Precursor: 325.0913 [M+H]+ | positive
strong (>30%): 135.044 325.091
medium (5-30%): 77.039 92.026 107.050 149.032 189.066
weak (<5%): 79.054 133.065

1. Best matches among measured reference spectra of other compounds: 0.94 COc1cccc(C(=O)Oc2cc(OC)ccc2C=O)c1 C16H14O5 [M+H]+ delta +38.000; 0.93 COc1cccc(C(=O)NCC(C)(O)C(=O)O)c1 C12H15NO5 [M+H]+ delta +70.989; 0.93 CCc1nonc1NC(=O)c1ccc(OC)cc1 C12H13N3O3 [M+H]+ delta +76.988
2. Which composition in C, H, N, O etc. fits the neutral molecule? C14H11F3N4O2
3. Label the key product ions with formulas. 189.066 C10H9N2O2+; 149.032 C5H4F3N2+; 107.050 C7H7O+; 77.039 C6H5+
4. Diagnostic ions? 77.039 = phenyl
5. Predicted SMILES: COc1ccc(-c2nnc(Cn3ccc(C(F)(F)F)n3)o2)cc1
6. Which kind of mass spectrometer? Bruker timsTOF Pro 2
7. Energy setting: stepped 20/40/60 eV
8. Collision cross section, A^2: 172.2
